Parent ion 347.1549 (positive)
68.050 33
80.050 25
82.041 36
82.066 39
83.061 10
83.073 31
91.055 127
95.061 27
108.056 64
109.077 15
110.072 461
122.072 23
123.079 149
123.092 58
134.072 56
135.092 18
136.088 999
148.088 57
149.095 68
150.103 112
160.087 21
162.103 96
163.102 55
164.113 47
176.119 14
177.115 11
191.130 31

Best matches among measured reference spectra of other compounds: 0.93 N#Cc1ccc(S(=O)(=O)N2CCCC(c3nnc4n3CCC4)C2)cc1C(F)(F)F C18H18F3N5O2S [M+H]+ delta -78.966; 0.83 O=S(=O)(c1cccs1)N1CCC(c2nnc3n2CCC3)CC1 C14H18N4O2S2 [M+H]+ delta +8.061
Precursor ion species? [M+H]+
Molecular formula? C17H22N4O2S
Which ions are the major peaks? 162.103 C9H12N3+, 150.103 C8H12N3+, 148.088 C8H10N3+, 136.088 C7H10N3+, 134.072 C7H8N3+, 110.072 C5H8N3+, 108.056 C5H6N3+, 91.055 C7H7+
Sum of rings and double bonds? 9
Report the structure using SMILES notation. Cc1cccc(S(=O)(=O)N2CCCC(c3nnc4n3CCC4)C2)c1
Library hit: 1-(3-methylbenzenesulfonyl)-3-{5H,6H,7H-pyrrolo[2,1-c][1,2,4]triazol-3-yl}piperidine
Instrument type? Bruker timsTOF Pro 2
Energy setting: 60 eV
Collision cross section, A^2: 181.9
